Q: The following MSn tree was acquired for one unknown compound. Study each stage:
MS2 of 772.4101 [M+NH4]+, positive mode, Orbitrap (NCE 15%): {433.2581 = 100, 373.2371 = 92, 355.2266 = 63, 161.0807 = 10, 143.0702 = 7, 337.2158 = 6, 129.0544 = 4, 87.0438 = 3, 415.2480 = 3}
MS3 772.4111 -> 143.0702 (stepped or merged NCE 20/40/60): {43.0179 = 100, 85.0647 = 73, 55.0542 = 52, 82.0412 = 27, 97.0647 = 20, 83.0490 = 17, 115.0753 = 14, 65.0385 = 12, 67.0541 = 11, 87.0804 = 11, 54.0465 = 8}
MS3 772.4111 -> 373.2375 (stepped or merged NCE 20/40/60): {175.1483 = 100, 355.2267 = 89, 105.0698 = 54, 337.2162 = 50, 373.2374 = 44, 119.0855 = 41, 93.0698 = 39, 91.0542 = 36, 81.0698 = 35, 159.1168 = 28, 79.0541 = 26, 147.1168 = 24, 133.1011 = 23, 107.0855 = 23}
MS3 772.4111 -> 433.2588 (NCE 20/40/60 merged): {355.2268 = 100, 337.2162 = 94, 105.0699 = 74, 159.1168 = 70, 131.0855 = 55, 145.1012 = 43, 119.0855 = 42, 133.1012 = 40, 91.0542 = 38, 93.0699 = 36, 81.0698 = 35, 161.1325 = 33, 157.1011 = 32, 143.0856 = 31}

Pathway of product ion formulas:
C38H62NO15+ -(C31H51NO12)-> C7H11O3+
C38H62NO15+ -(C15H29NO11)-> C23H33O4+
C38H62NO15+ -(C13H25NO9)-> C25H37O6+
Proposed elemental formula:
C38H58O15
Chemical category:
Steroids and steroid derivatives / Steroid lactones
Top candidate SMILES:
COC1C(O)C(C)OC(OC2C(CO)OC(OC3CC4CCC5C(CCC6(C)C(C7=CC(=O)OC7)CCC56O)C4(C)C(OC(C)=O)C3)C(O)C2O)C1O
